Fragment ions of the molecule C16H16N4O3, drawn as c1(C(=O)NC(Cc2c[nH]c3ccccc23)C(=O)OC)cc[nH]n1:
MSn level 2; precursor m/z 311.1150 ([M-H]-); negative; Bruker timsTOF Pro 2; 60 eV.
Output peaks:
MAJOR: 92.025 [C4H2N3-], 116.051 [C8H6N-], 122.037 [C5H4N3O-]. MODERATE: 95.025 [C4H3N2O-], 98.996, 106.041 [C5H4N3-]. MINOR: 64.020, 67.031 [C3H3N2-], 105.032, 105.035, 106.038, 157.075 [C10H9N2-].
CCS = 174.0
